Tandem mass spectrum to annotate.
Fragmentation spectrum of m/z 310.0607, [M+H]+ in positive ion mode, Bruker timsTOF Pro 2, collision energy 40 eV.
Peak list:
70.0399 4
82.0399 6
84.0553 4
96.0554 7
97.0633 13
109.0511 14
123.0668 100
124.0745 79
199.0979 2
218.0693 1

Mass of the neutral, [M+H]+ basis: 310.0607 - 1.0073 = 309.0534 Da
Entry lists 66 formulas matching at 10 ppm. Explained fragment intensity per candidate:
C12H17Cl2NO4 -0.1 ppm, 100%
C11H11N5O4S +0.8 ppm, 100%
C13H13Cl2N5 -4.5 ppm, 100%
C10H15NO8S +5.1 ppm, 100%
Tie-break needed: C11H11N5O4S = C13H13Cl2N5 on fragment coverage. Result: C11H11N5O4S (+0.8 ppm, RDBE 9).
Can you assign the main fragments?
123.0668 C5H7N4+, loss of C6H5NO4S
109.0511 C4H5N4+, loss of C7H7NO4S
96.0554 C4H6N3+, loss of C7H6N2O4S
84.0553 C3H6N3+, loss of C8H6N2O4S
82.0399 C3H4N3+, loss of C8H8N2O4S
70.0399 C2H4N3+, loss of C9H8N2O4S
Fragment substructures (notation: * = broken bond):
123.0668 *N1CCCn2ncnc21
96.0554 *CCn1ncnc1*
84.0553 *Cn1ncnc1*
82.0399 *Cn1ncnc1*
Answer: C11H11N5O4S, O=[N+]([O-])c1ccccc1S(=O)(=O)N1CCCn2ncnc21
